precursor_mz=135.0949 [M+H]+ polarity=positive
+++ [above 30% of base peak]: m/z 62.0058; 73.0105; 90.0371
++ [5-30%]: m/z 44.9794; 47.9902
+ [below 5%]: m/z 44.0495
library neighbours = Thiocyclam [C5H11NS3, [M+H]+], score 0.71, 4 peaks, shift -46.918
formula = C5H14N2S
fragments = 90.0371 C3H8NS+; 73.0105 C3H5S+; 44.9794 CHS+
smiles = NCCCNCCS
instrument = Orbitrap ID-X
collision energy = 60% (normalized)
